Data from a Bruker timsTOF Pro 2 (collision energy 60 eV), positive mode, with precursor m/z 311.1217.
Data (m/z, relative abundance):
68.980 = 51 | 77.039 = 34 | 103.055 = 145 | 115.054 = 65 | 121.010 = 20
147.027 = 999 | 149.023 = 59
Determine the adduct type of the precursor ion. [M+H]+
Which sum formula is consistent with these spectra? C18H18N2OS
Proposed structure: CN(Cc1ccc(C(N)=O)cc1)Cc1csc2ccccc12
